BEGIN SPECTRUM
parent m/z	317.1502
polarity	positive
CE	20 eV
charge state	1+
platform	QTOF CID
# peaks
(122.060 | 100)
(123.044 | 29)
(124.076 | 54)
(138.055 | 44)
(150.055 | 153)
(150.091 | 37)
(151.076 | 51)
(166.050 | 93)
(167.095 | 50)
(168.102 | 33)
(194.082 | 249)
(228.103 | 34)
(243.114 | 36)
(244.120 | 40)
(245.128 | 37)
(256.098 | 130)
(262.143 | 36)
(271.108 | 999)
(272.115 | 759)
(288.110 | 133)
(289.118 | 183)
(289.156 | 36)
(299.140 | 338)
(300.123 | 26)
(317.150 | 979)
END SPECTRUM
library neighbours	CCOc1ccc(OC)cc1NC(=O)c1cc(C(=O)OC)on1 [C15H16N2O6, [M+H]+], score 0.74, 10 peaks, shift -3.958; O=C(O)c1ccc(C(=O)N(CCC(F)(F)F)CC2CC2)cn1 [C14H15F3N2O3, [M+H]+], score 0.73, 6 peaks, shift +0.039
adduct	[M+H]+
neutral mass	316.1423
formula	C17H20N2O4
fragments	299.140 C17H19N2O3+, 289.118 C15H17N2O4+, 288.110 C15H16N2O4+, 272.115 C15H16N2O3+, 271.108 C15H15N2O3+, 256.098 C15H14NO3+, 194.082 C10H12NO3+, 150.055 C8H8NO2+
smiles	CCOc1ccc(OC)cc1NC(=O)c1noc2c1CCCC2
